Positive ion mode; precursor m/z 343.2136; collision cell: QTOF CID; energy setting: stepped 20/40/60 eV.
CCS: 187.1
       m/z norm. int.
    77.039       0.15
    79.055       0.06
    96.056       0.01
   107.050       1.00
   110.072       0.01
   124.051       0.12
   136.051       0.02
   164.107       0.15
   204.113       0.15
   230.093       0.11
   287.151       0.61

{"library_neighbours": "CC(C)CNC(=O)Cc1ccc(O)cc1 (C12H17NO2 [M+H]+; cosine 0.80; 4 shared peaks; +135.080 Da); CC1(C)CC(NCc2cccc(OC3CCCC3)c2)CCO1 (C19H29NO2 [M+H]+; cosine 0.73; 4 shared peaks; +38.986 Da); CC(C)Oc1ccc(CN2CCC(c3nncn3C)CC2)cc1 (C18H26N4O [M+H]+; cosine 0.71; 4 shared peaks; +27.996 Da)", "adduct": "[M+H]+", "candidate_formulas": "C16H27FN4O3 (-1.2 ppm), C19H26N4O2 (+2.2 ppm), C18H31ClN2O2 (-3.2 ppm), C16H30ClF3N2 (+4.0 ppm), C14H26F4N4O (+6.0 ppm); 33 CHNOPSFCl formulas within 10 ppm", "formula": "C19H26N4O2", "fragments": "287.151 C15H19N4O2+; 230.093 C12H12N3O2+; 204.113 C11H14N3O+; 164.107 C10H14NO+; 124.051 C5H6N3O+; 107.050 C7H7O+; 79.055 C6H7+; 77.039 C6H5+", "diagnostic_ions": "77.039 = phenyl", "smiles": "Cc1cc(NC(=O)N(Cc2cccc(O)c2)C2CC2)n(C(C)(C)C)n1"}
